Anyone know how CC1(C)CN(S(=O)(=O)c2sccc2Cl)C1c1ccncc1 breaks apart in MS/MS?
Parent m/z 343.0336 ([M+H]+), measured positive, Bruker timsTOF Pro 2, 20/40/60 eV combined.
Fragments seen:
79.043 (245), 80.050 (76), 93.058 (37), 105.045 (195), 106.056 (91), 119.061 (32), 134.097 (78), 147.092 (75), 161.108 (174), 162.115 (92), 286.972 (253), 343.034 (999)
